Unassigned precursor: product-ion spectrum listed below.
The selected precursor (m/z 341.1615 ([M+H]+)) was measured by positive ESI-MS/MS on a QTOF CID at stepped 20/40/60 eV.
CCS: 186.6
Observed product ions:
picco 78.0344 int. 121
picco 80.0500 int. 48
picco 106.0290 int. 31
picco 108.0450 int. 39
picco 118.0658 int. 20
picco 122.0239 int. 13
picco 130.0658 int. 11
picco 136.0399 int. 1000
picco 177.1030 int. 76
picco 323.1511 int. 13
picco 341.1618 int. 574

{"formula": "C18H20N4O3", "groups": "amide, lactam, methoxy, pyridine", "smiles": "COc1ncccc1C(=O)NCC1CC(=O)N(C)C1c1cccnc1"}
